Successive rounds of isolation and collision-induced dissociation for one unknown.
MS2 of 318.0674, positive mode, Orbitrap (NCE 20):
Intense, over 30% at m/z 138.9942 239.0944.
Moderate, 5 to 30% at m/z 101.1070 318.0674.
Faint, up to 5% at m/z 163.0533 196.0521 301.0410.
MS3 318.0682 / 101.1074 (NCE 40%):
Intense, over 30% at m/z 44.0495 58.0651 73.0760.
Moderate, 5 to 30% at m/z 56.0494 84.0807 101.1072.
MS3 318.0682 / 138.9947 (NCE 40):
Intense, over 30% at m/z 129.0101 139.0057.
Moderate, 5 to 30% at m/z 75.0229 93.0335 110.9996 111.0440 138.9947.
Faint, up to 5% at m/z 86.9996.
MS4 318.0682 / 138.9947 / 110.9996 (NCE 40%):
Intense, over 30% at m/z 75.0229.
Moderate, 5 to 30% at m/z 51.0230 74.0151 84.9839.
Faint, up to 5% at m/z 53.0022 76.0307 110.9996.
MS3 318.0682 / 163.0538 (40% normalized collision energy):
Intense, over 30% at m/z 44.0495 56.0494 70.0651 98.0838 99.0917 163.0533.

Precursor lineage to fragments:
C12H17ClN3O3S+, minus C7H4ClNO3S gives C5H13N2+
C12H17ClN3O3S+, minus C5H13N3O2S gives C7H4ClO+, minus CO gives C6H4Cl+
C12H17ClN3O3S+, minus C7H6ClNO gives C5H11N2O2S+
Question: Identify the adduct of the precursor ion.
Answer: [M+H]+
Question: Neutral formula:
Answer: C12H16ClN3O3S
Question: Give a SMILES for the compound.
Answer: NS(=O)(=O)N1CCCN(C(=O)c2ccc(Cl)cc2)CC1
